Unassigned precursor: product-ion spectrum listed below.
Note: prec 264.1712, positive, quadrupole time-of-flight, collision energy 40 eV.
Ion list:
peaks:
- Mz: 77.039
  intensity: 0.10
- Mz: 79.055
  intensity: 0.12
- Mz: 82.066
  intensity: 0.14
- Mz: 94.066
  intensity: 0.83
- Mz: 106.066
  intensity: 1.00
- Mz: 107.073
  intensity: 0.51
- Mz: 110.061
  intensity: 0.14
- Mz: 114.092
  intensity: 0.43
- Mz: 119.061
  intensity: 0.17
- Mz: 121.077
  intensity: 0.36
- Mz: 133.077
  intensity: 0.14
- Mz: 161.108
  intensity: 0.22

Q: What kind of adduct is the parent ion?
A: [M+H]+
Q: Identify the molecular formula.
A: C14H21N3O2
Q: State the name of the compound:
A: 2-(methoxymethyl)-1-[(3-methylpyridin-4-yl)methyl]pyrrolidine-2-carboxamide
Q: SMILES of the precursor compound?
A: COCC1(C(N)=O)CCCN1Cc1ccncc1C
